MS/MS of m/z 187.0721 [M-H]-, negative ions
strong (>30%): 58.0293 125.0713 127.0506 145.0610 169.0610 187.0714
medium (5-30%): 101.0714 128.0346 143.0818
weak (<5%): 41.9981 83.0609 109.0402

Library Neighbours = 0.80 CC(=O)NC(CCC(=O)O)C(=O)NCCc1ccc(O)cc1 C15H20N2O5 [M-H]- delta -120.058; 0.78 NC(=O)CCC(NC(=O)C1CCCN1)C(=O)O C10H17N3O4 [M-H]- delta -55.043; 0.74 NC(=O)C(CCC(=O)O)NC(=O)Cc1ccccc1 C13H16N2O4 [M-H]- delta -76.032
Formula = C7H12N2O4
Precursor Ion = C7H11N2O4-
Fragments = 145.0610 C5H9N2O3-; 127.0506 C5H7N2O2-; 125.0713 C6H9N2O-
Neutral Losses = C2H2O (ketene) to 145.0610
Np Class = Amino acids and Peptides > Small peptides
Smiles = CC(=O)NC(CCC(N)=O)C(=O)O
Name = N-Acetyl-L-glutamine
Reported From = Caenorhabditis elegans
Instrument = Orbitrap ID-X
Collision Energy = NCE 20
